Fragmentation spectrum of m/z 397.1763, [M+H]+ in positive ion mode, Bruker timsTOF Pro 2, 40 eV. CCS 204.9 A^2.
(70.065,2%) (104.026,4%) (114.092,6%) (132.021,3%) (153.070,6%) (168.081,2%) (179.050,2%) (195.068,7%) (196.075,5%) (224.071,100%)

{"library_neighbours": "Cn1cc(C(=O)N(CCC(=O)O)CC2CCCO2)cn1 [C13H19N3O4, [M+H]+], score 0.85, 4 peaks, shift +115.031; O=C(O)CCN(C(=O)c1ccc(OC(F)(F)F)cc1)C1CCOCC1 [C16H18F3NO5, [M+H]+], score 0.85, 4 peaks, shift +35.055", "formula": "C22H24N2O5", "fragments": "224.071 C14H10NO2+; 196.075 C13H10NO+; 195.068 C13H9NO+; 114.092 C6H12NO+; 104.026 C7H4O+", "smiles": "O=C(O)CCN(CC1CCCO1)C(=O)c1ccc(C(=O)Nc2ccccc2)cc1"}
